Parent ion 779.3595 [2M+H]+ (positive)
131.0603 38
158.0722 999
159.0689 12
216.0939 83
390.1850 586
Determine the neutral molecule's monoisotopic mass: 389.1764. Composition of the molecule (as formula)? C21H20FN7. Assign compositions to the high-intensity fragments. 390.1850 C21H21FN7+; 216.0939 C12H11FN3+; 158.0722 C9H8N3+. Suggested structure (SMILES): c1(-n2cncn2)ccc(CNC2CCc3nnc(-c4ccc(F)cc4)n3C2)cc1. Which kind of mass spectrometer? Bruker timsTOF Pro 2. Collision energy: 60 eV. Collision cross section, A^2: 260.3.
